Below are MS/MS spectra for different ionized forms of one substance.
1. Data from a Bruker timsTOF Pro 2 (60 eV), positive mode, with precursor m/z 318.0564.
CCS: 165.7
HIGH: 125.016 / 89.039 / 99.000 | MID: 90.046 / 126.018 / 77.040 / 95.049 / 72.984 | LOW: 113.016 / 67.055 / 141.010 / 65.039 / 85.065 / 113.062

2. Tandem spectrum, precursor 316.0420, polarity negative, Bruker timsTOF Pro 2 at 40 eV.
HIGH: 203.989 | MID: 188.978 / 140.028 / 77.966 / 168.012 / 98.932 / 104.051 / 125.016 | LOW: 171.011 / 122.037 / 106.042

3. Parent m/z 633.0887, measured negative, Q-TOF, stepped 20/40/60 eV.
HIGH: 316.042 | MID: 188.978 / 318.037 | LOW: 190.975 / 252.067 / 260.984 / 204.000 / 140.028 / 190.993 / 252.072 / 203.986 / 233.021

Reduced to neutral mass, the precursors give 317.0491 from 318.0564 as [M+H]+; 317.0493 from 316.0420 as [M-H]-; 317.0480 from 633.0887 as [2M-H]-.
1. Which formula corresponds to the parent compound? C13H16ClNO4S
2. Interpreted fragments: from the [M+H]+ precursor, 125.016 C7H6Cl+, 113.016 C6H6Cl+, 95.049 C6H7O+, 89.039 C7H5+, 77.040 C6H5+
3. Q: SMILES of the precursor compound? C=C(C)CC(NS(=O)(=O)c1ccc(C)cc1Cl)C(=O)O
4. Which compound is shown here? 2-(2-chloro-4-methylbenzenesulfonamido)-4-methylpent-4-enoic acid
